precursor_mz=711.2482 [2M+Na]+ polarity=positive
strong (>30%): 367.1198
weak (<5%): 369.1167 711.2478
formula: C19H21ClN2O2
instrument: Bruker timsTOF Pro 2
collision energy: stepped 20/40/60 eV
ccs: 267.1
